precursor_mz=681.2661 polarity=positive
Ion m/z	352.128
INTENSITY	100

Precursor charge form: [2M+Na]+
Monoisotopic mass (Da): 329.1376
Neutral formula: C17H19N3O4
Which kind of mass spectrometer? Bruker timsTOF Pro 2
Collision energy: stepped 20/40/60 eV
CCS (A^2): 255.8
